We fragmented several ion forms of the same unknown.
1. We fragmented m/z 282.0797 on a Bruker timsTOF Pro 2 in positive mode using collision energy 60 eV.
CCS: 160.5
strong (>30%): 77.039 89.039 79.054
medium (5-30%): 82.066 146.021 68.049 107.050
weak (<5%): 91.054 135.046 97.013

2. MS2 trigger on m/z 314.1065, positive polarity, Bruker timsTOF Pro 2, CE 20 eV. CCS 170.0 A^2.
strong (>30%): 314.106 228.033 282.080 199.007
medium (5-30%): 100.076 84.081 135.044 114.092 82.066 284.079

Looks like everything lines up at 313.0986 from 282.0797 as [M+H-CH3OH]+, 313.0992 from 314.1065 as [M+H]+ neutral.
{"formula": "C14H19NO5S", "fragments": "from the [M+H]+ precursor, 282.080 C13H16NO4S+; 228.033 C9H10NO4S+; 199.007 C8H7O4S+; 100.076 C5H10NO+; 84.081 C5H10N+", "smiles": "COC1CCN(S(=O)(=O)c2ccc(CC(=O)O)cc2)CC1"}
